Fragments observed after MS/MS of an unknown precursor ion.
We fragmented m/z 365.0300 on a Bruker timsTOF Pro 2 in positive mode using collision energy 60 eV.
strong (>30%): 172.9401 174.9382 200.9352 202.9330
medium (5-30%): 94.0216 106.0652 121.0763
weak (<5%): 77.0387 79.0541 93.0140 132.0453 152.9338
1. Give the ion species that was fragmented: [M+H]+
2. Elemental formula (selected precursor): C16H15BrFN2O2+
3. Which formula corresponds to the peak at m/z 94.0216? C6H3F+
4. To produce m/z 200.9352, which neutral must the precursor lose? C9H12N2O
5. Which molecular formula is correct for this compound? C16H14BrFN2O2
6. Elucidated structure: CC(=O)Nc1ccc(NC(=O)c2ccc(F)cc2Br)cc1C
7. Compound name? 2-bromo-N-(4-acetamido-3-methylphenyl)-4-fluorobenzamide
